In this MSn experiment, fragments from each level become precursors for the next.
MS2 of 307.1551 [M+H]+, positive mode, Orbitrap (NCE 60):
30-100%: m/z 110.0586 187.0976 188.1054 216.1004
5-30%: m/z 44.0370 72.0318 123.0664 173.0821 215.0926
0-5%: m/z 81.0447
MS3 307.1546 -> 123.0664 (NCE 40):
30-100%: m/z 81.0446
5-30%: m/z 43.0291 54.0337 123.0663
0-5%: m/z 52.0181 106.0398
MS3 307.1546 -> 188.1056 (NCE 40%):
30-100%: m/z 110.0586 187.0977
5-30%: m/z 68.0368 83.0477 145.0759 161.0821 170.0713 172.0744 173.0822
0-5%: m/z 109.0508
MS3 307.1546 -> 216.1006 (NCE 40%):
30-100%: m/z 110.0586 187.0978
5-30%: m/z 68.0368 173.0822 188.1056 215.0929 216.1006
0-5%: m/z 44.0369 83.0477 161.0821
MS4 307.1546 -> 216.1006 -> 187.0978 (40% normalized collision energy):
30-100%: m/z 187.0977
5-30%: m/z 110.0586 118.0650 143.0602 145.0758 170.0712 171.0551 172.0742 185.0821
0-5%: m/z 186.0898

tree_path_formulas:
C18H19N4O+ -(C13H12O)-> C5H7N4+
C18H19N4O+ -(C8H7O)-> C10H12N4+
C18H19N4O+ -(C7H7)-> C11H12N4O+ -(CHO)-> C10H11N4+
Formula	C18H18N4O
Smiles	C(c1ccc(OCc2ccccc2)cc1)c1cnc(N)nc1N
Name	5-[(4-Benzyloxy)benzyl]-2,4-diaminopyrimidine
